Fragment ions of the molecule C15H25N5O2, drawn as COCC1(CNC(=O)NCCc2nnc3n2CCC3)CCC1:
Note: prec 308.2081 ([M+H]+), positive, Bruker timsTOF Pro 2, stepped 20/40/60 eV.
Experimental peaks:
#Ion m/z | abundance [%]
108.0560 | 3.6
123.0794 | 9.5
130.1231 | 2.5
136.0872 | 18.6
153.1138 | 6.3
179.0932 | 100.0
308.2084 | 3.6
Ion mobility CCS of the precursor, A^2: 180.4
